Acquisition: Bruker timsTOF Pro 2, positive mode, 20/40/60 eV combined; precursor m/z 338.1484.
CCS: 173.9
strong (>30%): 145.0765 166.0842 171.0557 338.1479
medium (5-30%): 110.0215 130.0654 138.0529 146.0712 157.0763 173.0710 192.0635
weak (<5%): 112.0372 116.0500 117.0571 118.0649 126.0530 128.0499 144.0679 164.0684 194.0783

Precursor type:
[M+H]+
Which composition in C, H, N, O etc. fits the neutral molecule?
C17H18F3N3O
Structure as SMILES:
O=C(Nc1cccc2ncccc12)C1CCCN(CC(F)(F)F)C1
